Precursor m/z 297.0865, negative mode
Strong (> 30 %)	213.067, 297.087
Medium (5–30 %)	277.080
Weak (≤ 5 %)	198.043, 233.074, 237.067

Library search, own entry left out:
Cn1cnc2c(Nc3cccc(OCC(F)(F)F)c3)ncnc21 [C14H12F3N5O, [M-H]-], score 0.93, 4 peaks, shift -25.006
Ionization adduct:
[M-H]-
Formula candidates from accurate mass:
C14H13F3N2O2 (+2.9 ppm), C12H10N8O2 (+3.7 ppm), C12H18N4OS2 (+5.3 ppm), C17H10N6 (-9.8 ppm); 45 CHNOPSFCl formulas within 10 ppm
What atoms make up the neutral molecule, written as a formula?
C14H13F3N2O2
Which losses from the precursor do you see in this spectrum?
FH (hydrogen fluoride) to 277.080
Structural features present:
amide; benzene ring; trifluoromethyl
Output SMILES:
Cc1coc(-c2cc(NC(=O)CC(F)(F)F)ccc2C)n1
Instrument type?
Bruker timsTOF Pro 2
Collision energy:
20 eV
CCS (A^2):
169.6
